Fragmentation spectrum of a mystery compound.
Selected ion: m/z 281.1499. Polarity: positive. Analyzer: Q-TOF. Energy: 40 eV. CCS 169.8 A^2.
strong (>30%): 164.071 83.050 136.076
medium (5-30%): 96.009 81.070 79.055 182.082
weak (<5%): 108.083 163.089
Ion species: [M+H]+
Which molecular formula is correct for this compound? C14H20N2O4
Substructure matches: amide, alcohol
Write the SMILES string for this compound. O=C(NCC1(O)CCOC1)c1coc(C2CCCC2)n1
